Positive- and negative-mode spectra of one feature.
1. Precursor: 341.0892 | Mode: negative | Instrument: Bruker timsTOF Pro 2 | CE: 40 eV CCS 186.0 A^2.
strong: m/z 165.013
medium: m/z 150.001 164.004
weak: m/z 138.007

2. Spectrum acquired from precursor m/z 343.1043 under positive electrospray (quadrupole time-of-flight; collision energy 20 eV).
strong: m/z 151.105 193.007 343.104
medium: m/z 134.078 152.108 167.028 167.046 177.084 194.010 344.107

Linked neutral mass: 342.0965 from 341.0892 as [M-H]-, 342.0970 from 343.1043 as [M+H]+
- Identify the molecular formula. C14H16F2N4O2S
- MS2 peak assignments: from the [M-H]- precursor, 165.013 C7H5N2OS-, 150.001 C7H4NOS-
- Top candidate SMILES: O=C(Nc1cc(-c2cccs2)on1)NC1CCN(CC(F)F)C1
